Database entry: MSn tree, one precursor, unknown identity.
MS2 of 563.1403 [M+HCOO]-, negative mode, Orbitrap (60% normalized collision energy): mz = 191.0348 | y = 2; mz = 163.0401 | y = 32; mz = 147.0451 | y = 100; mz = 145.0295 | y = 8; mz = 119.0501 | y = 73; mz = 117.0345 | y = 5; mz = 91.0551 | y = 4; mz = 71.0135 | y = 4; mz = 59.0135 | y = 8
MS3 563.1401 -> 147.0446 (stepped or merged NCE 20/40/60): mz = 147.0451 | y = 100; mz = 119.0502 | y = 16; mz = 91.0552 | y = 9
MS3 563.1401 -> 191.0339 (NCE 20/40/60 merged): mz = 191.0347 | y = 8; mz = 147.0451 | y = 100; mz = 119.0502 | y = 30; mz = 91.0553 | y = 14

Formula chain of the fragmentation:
C26H27O14- -(C17H20O12)-> C9H7O2-
C26H27O14- -(C16H20O10)-> C10H7O4-
Candidate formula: C25H26O12. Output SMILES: O=C(C=Cc1ccc(O)cc1)OCC1=CC2OC(=O)C3=COC(OC4OC(CO)C(O)C(O)C4O)C1C32. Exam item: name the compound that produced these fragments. 10-O-Coumaroyl-10-O-deacetylasperuloside.
